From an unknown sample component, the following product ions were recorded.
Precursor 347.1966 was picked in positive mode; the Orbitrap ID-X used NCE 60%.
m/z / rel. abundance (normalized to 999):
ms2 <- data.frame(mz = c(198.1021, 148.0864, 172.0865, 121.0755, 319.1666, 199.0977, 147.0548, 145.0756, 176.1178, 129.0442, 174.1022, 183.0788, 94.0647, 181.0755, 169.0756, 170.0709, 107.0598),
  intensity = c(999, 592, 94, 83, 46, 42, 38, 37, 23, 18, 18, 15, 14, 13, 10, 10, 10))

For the [M+H]+ case the neutral comes to 347.1966 - 1.0073 = 346.1893 Da.
Considering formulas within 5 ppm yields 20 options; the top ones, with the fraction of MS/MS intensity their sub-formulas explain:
C12H26N8O2S -1.8 ppm, 37%
C13H27N6O3P +3.2 ppm, 36%
C20H22N6 -3.7 ppm, 98%
C14H26F4N2O3 +4.0 ppm, 56%
Assigning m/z 148.0864 as C8H10N3+ works for C20H22N6; the same peak has no subformula in C14H26F4N2O3.
Of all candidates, C20H22N6 explains the product ions best (-3.7 ppm, RDBE 13).
So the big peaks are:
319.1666 C18H19N6+, loss of ethylene (C2H4)
199.0977 C11H11N4+, loss of C9H12N2
198.1021 C12H12N3+, loss of C8H11N3
172.0865 C10H10N3+, loss of C10H13N3
148.0864 C8H10N3+, loss of C12H13N3
145.0756 C9H9N2+, loss of C11H14N4
121.0755 C7H9N2+, loss of C13H14N4
Substructure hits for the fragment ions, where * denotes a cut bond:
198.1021 *CCN(CC*)c1cnc2ccccc2n1
148.0864 *N(*)c1cc(C2CCC2)ncn1
The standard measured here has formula C20H22N6 and structure c1ccc2nc(N3CCN(c4cc(C5CCC5)ncn4)CC3)cnc2c1.
